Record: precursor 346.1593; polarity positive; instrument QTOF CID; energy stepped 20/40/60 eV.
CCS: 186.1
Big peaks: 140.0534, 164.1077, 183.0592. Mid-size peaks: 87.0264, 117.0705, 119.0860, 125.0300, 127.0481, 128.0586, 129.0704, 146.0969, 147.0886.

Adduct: [M+H]+
Neutral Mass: 345.1511
Precursor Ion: C18H24N3O2S+
Fragments: 183.0592 C8H11N2OS+, 164.1077 C10H14NO+, 146.0969 C10H12N+, 140.0534 C7H10NS+, 129.0704 C10H9+
Formula: C18H23N3O2S
Rdbe: 9
Groups: alcohol, urea, benzene ring, thiazole
Smiles: CCc1cnc(CCNC(=O)N2CCc3ccccc3C2CO)s1
Name: N-[2-(5-ethyl-1,3-thiazol-2-yl)ethyl]-1-(hydroxymethyl)-1,2,3,4-tetrahydroisoquinoline-2-carboxamide
